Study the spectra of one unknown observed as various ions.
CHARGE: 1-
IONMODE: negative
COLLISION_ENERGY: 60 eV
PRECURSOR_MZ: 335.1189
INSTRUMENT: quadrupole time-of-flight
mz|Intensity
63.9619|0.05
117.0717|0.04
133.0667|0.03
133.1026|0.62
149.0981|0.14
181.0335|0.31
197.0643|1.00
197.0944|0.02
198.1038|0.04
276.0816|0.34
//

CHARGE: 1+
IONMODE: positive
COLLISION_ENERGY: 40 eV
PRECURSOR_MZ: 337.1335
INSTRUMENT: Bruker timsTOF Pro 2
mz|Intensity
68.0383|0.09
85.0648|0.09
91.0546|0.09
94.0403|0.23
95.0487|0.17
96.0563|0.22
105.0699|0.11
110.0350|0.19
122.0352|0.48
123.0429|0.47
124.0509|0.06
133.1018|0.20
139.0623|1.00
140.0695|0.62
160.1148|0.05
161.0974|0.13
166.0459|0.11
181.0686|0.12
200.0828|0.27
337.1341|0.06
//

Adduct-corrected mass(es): 336.1262 from 335.1189 as [M-H]-, 336.1262 from 337.1335 as [M+H]+.
Formula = C15H20N4O3S
Fragments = from the [M+H]+ precursor, 139.0623 C5H7N4O+; 133.1018 C10H13+; 122.0352 C5H4N3O+; 96.0563 C4H6N3+; 94.0403 C4H4N3+
Smiles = Cn1ncc(NS(=O)(=O)c2ccc(C(C)(C)C)cc2)c1C(N)=O
